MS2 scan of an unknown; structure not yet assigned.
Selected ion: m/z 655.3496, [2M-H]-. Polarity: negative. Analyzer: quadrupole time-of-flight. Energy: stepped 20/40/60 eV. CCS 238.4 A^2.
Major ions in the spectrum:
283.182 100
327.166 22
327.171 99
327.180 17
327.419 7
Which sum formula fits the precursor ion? C38H47N4O6-. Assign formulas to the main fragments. 327.171 C19H23N2O3-, 283.182 C18H23N2O-. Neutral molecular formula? C19H24N2O3. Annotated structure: Cc1cc(C(C)N2CCN(c3ccccc3)C(C)C2)oc1C(=O)O.
